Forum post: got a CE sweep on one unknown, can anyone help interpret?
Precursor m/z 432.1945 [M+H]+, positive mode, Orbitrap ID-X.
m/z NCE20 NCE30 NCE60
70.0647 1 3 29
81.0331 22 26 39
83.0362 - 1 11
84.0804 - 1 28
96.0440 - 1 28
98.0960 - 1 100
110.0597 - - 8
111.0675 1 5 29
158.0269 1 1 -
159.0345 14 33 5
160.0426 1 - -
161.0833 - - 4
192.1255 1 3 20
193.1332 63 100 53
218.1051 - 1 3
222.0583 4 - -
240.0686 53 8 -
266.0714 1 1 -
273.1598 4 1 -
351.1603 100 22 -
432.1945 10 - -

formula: C22H29N3O4S
class: Ethers
smiles: O=C(C[S+]([O-])Cc1ccco1)NCC=CCOc1cc(CN2CCCCC2)ccn1
name: lafutidine
